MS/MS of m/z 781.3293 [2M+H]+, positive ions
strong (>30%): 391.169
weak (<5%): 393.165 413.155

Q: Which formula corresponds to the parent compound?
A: C20H26N2O4S
Q: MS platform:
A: Bruker timsTOF Pro 2
Q: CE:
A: 20 eV
Q: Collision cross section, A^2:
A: 276.3
